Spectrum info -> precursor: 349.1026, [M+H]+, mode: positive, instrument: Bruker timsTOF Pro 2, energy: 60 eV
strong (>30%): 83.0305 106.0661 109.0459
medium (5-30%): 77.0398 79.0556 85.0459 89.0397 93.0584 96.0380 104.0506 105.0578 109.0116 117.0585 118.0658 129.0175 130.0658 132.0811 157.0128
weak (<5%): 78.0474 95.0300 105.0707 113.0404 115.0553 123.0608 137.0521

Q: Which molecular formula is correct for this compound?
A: C17H17FN2O3S
Q: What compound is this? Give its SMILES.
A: Cc1cccc(F)c1S(=O)(=O)NC1CCN(c2ccccc2)C1=O
